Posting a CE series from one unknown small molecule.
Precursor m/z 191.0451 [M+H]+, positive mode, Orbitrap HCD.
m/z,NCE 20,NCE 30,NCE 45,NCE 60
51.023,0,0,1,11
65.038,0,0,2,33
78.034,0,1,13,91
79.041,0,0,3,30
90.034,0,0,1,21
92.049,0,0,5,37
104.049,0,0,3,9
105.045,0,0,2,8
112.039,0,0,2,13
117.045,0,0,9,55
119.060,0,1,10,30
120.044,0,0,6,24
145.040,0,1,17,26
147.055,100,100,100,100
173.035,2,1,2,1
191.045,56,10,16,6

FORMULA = C9H6N2O3
NAME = 4-HYDROXY-1,6-NAPHTHYRIDINE-3-CARBOXYLIC ACID
SMILES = O=C(O)c1c[nH]c2ccncc2c1=O
